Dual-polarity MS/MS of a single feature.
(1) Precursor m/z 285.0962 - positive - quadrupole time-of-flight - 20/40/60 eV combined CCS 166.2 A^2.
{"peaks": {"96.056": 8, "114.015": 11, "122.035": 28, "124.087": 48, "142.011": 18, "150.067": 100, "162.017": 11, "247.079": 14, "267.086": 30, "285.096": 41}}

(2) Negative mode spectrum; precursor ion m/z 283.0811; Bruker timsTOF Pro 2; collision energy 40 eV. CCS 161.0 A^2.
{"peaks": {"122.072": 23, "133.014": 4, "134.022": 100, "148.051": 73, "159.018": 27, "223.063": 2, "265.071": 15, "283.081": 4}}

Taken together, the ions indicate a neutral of 284.0889 from 285.0962 as [M+H]+, 284.0884 from 283.0811 as [M-H]-.
1. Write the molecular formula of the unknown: C12H11F3N4O
2. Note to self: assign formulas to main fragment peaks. from the [M-H]- precursor, 265.071 C12H8F3N4-; 159.018 C6H2F3N2-; 148.051 C7H6N3O-; 134.022 C5H3F3N-; 122.072 C6H8N3-
3. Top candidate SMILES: O=C(Nc1cc(C2CC2)n[nH]1)c1ccc(C(F)(F)F)[nH]1
4. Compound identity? N-(3-cyclopropyl-1H-pyrazol-5-yl)-5-(trifluoromethyl)-1H-pyrrole-2-carboxamide
